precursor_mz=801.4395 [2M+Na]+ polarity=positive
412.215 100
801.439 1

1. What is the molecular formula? C20H31N5OS
2. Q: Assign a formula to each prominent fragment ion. 412.215 C20H31N5NaOS+
3. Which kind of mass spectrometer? Bruker timsTOF Pro 2
4. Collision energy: 20 eV
5. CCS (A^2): 286.2
